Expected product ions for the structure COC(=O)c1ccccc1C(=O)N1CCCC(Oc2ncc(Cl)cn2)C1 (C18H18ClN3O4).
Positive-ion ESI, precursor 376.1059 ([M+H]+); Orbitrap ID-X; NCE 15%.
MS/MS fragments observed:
246.1125(1.00) "C14H16NO3+"
163.0388(0.62) "C9H7O3+"
344.0795(0.10) "C17H15ClN3O3+"
376.1055(0.05) "C18H19ClN3O4+"
214.0863(0.05) "C13H12NO2+"
